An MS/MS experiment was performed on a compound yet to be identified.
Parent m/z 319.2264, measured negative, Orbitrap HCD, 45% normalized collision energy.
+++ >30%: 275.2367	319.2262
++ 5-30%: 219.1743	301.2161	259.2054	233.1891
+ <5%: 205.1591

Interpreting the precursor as [M-H]- gives M = 319.2264 + 1.0073, i.e. 320.2337 Da.
The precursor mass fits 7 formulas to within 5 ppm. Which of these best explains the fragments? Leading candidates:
C13H29FN6O2 +0.2 ppm, 16%
C14H33N4O2P -1.4 ppm, 19%
C16H28N6O +3.8 ppm, 14%
C20H32O3 -4.6 ppm, 96%
Consensus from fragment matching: C20H32O3 (-4.6 ppm error, RDBE 5).
Observed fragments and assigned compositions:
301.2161 C20H29O2-, loss of water (H2O)
275.2367 C19H31O-, loss of carbon dioxide (CO2)
259.2054 C18H27O-, loss of acetic acid (C2H4O2)
233.1891 C16H25O-, loss of C4H6O2
219.1743 C15H23O-, loss of C5H8O2
205.1591 C14H21O-, loss of C6H10O2
Class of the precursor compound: Lipids and lipid-like molecules > Prenol lipids > Diterpenoids
Formula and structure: C20H32O3; CC1=C(CCC(C)CC(=O)O)C2(C)CCCC(C)(C)C2CC1=O
